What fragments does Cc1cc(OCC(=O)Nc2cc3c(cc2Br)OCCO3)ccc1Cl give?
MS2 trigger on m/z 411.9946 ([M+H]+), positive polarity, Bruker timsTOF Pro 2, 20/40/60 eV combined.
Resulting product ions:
125.0152: 10 C7H6Cl+; 135.0318: 8; 150.0550: 10 C8H8NO2+; 155.0261: 8 C8H8ClO+; 164.0714: 100 C9H10NO2+; 191.0592: 8; 192.0662: 33 C10H10NO3+; 333.0761: 52 C17H16ClNO4+; 411.9984: 14 C17H16BrClNO4+.
